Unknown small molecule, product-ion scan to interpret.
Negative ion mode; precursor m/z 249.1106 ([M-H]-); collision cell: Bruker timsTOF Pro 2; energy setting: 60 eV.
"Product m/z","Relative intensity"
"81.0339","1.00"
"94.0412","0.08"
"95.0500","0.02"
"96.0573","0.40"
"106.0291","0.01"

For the [M-H]- case the neutral comes to 249.1106 + 1.0073 = 250.1179 Da.
Formula: C10H14N6O2, +0.2 ppm, RDBE 7 (one of 16 candidates at 10 ppm).
Consistent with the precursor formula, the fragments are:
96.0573 C4H6N3-, loss of C6H7N3O2
94.0412 C4H4N3-, loss of C6H9N3O2
Likely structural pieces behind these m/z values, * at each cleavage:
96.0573 *Nc1ccnn1C
94.0412 *Nc1ccnn1C
This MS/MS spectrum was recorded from Cc1noc(C(C)NC(=O)Nc2ccnn2C)n1, which has the formula C10H14N6O2.
